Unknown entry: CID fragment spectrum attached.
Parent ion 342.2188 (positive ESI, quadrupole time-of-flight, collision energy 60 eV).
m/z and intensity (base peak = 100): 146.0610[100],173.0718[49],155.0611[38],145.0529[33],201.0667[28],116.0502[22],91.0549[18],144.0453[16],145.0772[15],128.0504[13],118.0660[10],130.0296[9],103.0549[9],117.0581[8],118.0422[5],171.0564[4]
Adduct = [M+H]+
Formula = C20H27N3O2
Smiles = CN(C(=O)Cc1nn(C)c(=O)c2ccccc12)C1CCCCCCC1
